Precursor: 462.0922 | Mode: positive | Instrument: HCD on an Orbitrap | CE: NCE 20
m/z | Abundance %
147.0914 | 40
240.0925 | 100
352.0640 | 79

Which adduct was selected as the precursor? [M+NH4]+. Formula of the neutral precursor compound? C18H21ClN2O5S2. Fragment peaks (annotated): 352.0640 C16H17ClN2O3S+; 147.0914 C9H11N2+. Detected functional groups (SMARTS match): methoxy; aniline nitrogen; sulfonamide; benzene ring; aryl chloride. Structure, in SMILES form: CCS(=O)(=O)N1CCCc2cc(NS(=O)(=O)c3cc(Cl)ccc3OC)ccc21.
